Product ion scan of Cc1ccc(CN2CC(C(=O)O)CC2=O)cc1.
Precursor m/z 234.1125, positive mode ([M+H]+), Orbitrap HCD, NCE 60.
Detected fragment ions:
mz_array = { 105.069,79.054,103.054,95.049,68.049 };
intensity_array = { 100,19,11,9,2 };
ion = ["C8H9+","C6H7+","C8H7+","","C4H6N+"]
